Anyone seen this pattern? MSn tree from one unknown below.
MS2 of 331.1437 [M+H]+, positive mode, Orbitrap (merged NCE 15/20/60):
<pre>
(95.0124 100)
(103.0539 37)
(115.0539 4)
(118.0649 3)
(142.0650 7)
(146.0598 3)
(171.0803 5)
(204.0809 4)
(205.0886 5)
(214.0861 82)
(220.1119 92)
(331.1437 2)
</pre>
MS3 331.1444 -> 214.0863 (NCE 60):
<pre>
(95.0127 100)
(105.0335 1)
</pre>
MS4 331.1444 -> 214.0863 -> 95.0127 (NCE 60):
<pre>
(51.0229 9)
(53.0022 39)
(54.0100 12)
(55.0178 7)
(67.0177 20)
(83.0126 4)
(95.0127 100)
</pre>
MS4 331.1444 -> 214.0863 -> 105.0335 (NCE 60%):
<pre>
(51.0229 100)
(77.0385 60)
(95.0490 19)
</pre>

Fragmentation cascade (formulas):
C21H19N2O2+ -(C8H7N)-> C13H12NO2+ -(C8H9N)-> C5H3O2+
Q: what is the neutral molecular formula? C21H18N2O2
In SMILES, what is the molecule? O=C(NCC(c1ccccc1)c1c[nH]c2ccccc12)c1ccco1
Identified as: N-[2-(1H-indol-3-yl)-2-phenylethyl]furan-2-carboxamide
